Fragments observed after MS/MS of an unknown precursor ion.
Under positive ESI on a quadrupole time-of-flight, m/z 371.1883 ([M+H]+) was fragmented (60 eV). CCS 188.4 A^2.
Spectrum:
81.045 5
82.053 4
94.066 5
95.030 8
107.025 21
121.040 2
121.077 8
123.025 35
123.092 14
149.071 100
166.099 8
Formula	C20H23FN4O2
Smiles	C(=O)(c1ccccc1F)N1CCC(NC(=O)c2cnc3n2CCCC3)CC1
